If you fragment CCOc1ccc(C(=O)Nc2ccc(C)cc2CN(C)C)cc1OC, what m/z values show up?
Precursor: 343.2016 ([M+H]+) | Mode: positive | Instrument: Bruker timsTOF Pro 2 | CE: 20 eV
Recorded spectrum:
120.081=0.08 146.061=0.28 165.092=0.05 179.071=0.10 298.144=1.00 343.202=0.57
CCS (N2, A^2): 190.8
